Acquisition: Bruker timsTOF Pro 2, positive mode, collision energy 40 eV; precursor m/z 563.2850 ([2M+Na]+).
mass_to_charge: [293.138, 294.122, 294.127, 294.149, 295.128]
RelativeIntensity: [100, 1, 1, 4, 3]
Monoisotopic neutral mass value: 270.1481
What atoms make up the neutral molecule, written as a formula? C15H18N4O
